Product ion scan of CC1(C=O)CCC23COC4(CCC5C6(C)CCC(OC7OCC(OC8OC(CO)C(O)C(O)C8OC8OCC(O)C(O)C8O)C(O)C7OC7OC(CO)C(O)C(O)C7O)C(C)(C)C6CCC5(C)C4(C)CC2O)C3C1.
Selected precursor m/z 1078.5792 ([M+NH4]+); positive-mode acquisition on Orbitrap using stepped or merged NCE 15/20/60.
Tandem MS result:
85.0283 [23]
97.0281 [35]
115.0388 [17]
145.0490 [18]
259.0813 [28]
265.0919 [20]
295.1025 [100]
427.1435 [16]
437.3406 [38]
455.3520 [75]
